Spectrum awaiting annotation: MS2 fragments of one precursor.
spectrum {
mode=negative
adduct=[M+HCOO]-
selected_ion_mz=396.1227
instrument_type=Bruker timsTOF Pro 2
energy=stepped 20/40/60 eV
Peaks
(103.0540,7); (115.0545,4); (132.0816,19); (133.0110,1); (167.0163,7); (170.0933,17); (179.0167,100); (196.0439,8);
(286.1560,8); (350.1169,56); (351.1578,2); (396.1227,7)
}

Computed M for [M+HCOO]-: 396.1227 - 44.9982 = 351.1245
Formula: C16H21N3O4S, -2.2 ppm, RDBE 8 (one of 75 candidates at 10 ppm).
Fragment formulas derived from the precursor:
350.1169 C16H20N3O4S-, loss of formic acid from the adduct (CH2O2)
196.0439 C9H10NO2S-, loss of C8H12N2O4
179.0167 C9H7O2S-, loss of C8H15N3O4
170.0933 C7H12N3O2-, loss of C10H10O4S
132.0816 C9H10N-, loss of C8H12N2O6S
The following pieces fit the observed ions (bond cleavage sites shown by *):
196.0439 *NCC1CS(=O)(=O)c2ccccc21
179.0167 *CC1CS(=O)(=O)c2ccccc21
170.0933 *NC(=O)NC1CCCN(C)C1=O
Structure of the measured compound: 3-[(1,1-dioxo-2,3-dihydro-1lambda6-benzothiophen-3-yl)methyl]-1-(1-methyl-2-oxopiperidin-3-yl)urea, C16H21N3O4S, CN1CCCC(NC(=O)NCC2CS(=O)(=O)c3ccccc32)C1=O.
